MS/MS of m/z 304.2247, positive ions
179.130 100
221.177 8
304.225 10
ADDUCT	[M+H]+
NEUTRAL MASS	303.2171
FORMULA	C15H25N7
SMILES	Cc1nc(C2CCCCN2Cc2ncnn2CC(C)C)n[nH]1
INSTRUMENT	Bruker timsTOF Pro 2
COLLISION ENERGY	20 eV
CCS	173.5
